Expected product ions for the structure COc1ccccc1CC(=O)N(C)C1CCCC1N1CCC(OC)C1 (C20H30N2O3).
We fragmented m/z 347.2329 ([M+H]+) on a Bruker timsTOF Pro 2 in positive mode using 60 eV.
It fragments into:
65.0388=3 = C5H5+
67.0542=6 = C5H7+
77.0385=2 = C6H5+
91.0544=100 = C7H7+
93.0700=12 = C7H9+
98.0966=53 = C6H12N+
121.0651=69 = C8H9O+
214.1226=3 = C14H16NO+
246.1477=3 = C15H20NO2+
CCS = 182.7
